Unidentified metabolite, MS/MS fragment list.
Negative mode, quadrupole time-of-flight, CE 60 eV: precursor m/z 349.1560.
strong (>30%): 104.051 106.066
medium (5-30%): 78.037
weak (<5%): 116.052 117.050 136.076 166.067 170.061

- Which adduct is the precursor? [M-H]-
- Monoisotopic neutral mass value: 350.1630
- Anyone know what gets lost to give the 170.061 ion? C10H13NO2
- From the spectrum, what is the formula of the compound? C21H22N2O3
- In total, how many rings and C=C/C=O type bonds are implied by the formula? 12
- SMILES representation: COCc1ccc(NC(=O)CCCc2ncc(-c3ccccc3)o2)cc1
